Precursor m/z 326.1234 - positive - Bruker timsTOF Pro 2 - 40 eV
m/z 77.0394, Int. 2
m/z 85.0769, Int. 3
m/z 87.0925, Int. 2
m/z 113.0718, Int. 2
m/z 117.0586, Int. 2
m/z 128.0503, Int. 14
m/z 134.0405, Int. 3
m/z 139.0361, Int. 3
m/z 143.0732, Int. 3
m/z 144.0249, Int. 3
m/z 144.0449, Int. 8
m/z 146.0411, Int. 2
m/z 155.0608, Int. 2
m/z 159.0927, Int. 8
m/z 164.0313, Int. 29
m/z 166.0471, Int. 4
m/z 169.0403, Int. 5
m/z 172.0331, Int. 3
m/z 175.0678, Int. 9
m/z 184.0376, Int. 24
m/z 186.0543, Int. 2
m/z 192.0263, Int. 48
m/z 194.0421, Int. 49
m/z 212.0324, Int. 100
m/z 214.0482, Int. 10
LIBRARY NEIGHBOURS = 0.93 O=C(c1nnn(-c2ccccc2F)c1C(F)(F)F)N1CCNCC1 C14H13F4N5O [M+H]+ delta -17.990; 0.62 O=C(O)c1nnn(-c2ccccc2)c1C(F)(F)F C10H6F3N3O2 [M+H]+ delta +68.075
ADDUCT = [M+H]+
NEUTRAL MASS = 325.1150
CANDIDATE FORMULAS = C11H15F4N5O2 (-0.2 ppm), C12H19F3N3O2P (-1.8 ppm), C14H14F3N5O (+3.3 ppm), C15H20ClN3O3 (-9.8 ppm); 44 CHNOPSFCl formulas within 10 ppm
FORMULA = C14H14F3N5O
FRAGMENTS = 85.0769 C4H9N2+
SMILES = O=C(c1nnn(-c2ccccc2)c1C(F)(F)F)N1CCNCC1
NAME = 1-[1-phenyl-5-(trifluoromethyl)-1H-1,2,3-triazole-4-carbonyl]piperazine
